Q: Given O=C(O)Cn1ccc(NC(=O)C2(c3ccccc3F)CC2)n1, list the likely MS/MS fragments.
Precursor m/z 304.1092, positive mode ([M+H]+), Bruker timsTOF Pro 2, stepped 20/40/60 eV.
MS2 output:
96.0562 <0.06> 109.0452 <0.26> 115.0546 <0.51> 122.0354 <0.08> 122.0719 <0.03> 133.0452 <0.28> 135.0610 <0.74> 152.0458 <0.02> 168.0771 <0.03> 258.1040 <0.14> 286.0990 <0.20> 304.1099 <1.00>
